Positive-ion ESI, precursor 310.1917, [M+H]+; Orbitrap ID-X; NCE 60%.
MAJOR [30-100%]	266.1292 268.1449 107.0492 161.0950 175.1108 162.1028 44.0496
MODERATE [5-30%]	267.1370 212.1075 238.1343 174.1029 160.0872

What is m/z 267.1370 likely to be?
C16H17N3O+
Neutral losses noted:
C3H6 (propene) to 268.1449
Are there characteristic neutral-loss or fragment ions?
107.0492 = hydroxybenzyl
What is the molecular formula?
C19H23N3O
Rings/DBs:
10
Notes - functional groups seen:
aniline nitrogen; guanidine; benzene ring
Annotation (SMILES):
CC(C)Oc1ccc(Cc2ccc(NC3=NCCN3)cc2)cc1
